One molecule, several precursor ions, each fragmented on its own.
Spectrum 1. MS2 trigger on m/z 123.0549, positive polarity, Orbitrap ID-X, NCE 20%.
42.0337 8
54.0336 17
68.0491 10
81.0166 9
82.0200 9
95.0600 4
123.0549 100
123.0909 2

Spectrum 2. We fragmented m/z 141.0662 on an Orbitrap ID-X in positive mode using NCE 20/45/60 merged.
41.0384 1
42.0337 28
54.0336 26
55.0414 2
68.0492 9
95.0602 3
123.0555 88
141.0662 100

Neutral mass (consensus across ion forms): 140.0582 from 123.0549 as [M+H-H2O]+; 140.0589 from 141.0662 as [M+H]+
FORMULA: C6H8N2O2
FRAGMENTS: from the [M+H-H2O]+ precursor, 95.0600 C5H7N2+
SMILES: Cc1cn(C)nc1C(=O)O
